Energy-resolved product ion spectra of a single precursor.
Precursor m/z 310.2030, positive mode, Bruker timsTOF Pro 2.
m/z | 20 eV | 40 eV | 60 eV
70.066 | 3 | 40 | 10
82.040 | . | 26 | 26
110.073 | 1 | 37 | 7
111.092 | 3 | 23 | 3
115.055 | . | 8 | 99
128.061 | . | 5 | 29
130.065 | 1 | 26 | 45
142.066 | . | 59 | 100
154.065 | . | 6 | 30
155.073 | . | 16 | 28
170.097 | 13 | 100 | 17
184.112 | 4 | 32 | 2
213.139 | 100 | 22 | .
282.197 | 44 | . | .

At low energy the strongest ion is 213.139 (C14H17N2+), but at high energy 142.066 (C10H8N+) outgrows it.
adduct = [M+H]+
fragments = 213.139 C14H17N2+, 184.112 C13H14N+, 170.097 C12H12N+, 155.073 C11H9N+, 154.065 C11H8N+, 142.066 C10H8N+, 130.065 C9H8N+, 128.061 C10H8+
formula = C18H23N5
name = 3-{1-[(1-ethyl-1H-1,2,3-triazol-5-yl)methyl]piperidin-4-yl}-1H-indole
smiles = CCn1nncc1CN1CCC(c2c[nH]c3ccccc23)CC1
